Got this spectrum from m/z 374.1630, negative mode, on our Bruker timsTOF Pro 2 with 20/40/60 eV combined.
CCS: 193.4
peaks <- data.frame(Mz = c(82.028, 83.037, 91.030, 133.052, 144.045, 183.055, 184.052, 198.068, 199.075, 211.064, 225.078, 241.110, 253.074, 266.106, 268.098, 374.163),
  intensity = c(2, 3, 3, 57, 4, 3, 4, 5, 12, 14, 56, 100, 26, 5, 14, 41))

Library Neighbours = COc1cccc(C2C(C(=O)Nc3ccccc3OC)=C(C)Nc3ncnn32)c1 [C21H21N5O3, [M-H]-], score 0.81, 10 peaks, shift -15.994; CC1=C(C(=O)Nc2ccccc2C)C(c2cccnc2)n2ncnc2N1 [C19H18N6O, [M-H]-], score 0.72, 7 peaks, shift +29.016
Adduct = [M-H]-
Formula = C21H21N5O2
Precursor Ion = C21H20N5O2-
Smiles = COc1ccc(C2C(C(=O)Nc3ccccc3C)=C(C)Nc3ncnn32)cc1
